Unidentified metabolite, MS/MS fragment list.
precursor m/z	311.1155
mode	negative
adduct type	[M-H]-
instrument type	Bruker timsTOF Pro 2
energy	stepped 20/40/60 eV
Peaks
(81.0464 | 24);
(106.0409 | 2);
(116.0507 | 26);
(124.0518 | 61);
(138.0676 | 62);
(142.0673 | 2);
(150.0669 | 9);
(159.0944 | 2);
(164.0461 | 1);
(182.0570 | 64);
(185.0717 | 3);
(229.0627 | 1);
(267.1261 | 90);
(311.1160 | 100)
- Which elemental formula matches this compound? C16H16N4O3
- Annotated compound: 3-(1H-indol-3-yl)-2-[(5-methyl-1H-pyrazol-3-yl)formamido]propanoic acid
- Proposed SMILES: Cc1cc(C(=O)NC(Cc2c[nH]c3ccccc23)C(=O)O)n[nH]1
